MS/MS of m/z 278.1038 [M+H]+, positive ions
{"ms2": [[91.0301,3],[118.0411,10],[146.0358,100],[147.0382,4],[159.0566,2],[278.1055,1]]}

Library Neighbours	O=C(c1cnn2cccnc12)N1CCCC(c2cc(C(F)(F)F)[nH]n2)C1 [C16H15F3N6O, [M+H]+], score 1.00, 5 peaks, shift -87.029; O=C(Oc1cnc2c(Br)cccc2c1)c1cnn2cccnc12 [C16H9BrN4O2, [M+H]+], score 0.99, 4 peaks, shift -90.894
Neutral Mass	277.0964
Candidate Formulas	C15H11N5O (+0.6 ppm), C14H16ClN3O (-6.0 ppm), C6H18Cl2FN7 (-7.1 ppm); 24 CHNOPSFCl formulas within 10 ppm
Formula	C15H11N5O
Groups	amide, benzene ring, indole, pyrazole, pyrimidine
Smiles	[nH]1ccc2c(NC(=O)c3cnn4cccnc34)cccc12
Name	N-(1H-indol-4-yl)pyrazolo[1,5-a]pyrimidine-3-carboxamide
Instrument	Bruker timsTOF Pro 2
Collision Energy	20/40/60 eV combined
Ccs	234.3
